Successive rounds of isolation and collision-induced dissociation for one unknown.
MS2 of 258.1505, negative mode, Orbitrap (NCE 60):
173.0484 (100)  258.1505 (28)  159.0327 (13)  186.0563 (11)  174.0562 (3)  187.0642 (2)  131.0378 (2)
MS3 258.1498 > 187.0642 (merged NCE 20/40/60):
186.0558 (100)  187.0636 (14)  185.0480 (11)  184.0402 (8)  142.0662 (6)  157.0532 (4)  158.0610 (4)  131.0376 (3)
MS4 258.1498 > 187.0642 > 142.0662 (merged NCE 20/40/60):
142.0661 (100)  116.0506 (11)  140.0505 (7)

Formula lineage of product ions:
C16H20NO2- -(C5H11)-> C11H9NO2- -(CHO2)-> C10H8N-
adduct	[M-H]-
formula	C16H21NO2
smiles	CCCCCCCc1[nH]c2ccccc2c(=O)c1O
name	2-HEPTYL-3-HYDROXY-4-QUINOLONE
main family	Pseudomonadaceae
